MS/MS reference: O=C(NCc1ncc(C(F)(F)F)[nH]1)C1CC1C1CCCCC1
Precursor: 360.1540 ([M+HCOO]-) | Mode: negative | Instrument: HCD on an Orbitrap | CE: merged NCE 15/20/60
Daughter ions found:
strong (>30%): 166.1231 314.1488
medium (5-30%): 41.9981 135.0171
weak (<5%): 165.0276
